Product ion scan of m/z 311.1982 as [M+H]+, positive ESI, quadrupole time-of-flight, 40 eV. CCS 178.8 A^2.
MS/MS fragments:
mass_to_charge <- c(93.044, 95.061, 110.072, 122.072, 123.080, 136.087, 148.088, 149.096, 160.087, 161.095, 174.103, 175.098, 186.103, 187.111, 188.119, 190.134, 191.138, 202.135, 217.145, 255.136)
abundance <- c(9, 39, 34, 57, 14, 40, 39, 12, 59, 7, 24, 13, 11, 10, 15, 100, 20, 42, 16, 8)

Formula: C17H22N6
Smiles: Cc1nccnc1N1CC(c2nc(C3CC3)n[nH]2)C(C2CC2)C1
Name: 2-[(3R,4R)-3-cyclopropyl-4-(3-cyclopropyl-1H-1,2,4-triazol-5-yl)pyrrolidin-1-yl]-3-methylpyrazine
